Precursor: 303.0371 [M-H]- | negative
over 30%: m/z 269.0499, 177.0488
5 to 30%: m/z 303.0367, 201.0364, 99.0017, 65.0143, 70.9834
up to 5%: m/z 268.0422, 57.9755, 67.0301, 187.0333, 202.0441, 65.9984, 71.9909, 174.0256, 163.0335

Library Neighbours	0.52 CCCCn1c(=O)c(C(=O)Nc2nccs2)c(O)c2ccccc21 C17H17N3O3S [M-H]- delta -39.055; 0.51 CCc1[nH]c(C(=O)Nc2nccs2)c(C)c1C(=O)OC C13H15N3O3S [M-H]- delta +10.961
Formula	C13H12N4OS2
Fragments	201.0364 C10H7N3S-, 177.0488 C9H9N2S-, 99.0017 C3H3N2S-
Smiles	Cc1cc(C)c2c(N)c(C(=O)Nc3nccs3)sc2n1
Instrument	Orbitrap ID-X, MSn scans merged into one pseudo-MS2
Collision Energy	NCE 20/30/40/60 merged
